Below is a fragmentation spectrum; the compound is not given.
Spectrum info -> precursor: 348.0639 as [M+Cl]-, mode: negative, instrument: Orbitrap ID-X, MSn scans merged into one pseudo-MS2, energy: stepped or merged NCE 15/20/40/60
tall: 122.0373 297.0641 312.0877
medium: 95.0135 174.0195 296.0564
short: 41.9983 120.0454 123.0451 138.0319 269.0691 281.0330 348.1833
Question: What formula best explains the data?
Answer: C17H15NO5
Question: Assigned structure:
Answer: COc1cc(OC)cc(C(=O)Nc2ccc3c(c2)COC3=O)c1
